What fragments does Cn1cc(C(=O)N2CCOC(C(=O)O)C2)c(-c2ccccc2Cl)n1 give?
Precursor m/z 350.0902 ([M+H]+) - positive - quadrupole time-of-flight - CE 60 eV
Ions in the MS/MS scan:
Large (>30%): 150.0105,178.0058,184.0633,219.0322 | Medium (5-30%): 114.0335,122.9995,127.0544,128.0492,128.0624,155.0612,156.0683,163.9901,183.0560
Collision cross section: 173.9
